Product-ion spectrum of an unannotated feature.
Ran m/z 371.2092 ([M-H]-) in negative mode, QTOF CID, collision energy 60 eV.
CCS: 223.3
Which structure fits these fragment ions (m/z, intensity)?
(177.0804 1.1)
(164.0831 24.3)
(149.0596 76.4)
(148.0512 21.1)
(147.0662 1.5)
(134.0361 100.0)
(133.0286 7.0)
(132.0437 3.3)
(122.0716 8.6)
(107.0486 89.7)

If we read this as [M-H]-, the neutral should be 371.2092 + 1.0073 = 372.2165 Da.
Accurate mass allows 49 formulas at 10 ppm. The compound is C20H28N4O3 (+0.9 ppm, 9 rings plus double bonds).
Assigned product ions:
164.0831 C8H10N3O-, loss of C12H17NO2
149.0596 C9H9O2-, loss of C11H18N4O
148.0512 C7H6N3O-, loss of C13H21NO2
134.0361 C6H4N3O-, loss of C14H23NO2
107.0486 C7H7O-, loss of C13H20N4O2
Product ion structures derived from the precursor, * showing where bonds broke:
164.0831 *Nc1ccc(N(C)C(C)=O)nc1
Candidate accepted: CC(=O)N(C)c1ccc(NC(=O)N2CC3(CCC3)C2C2CCOCC2)cn1, C20H28N4O3.
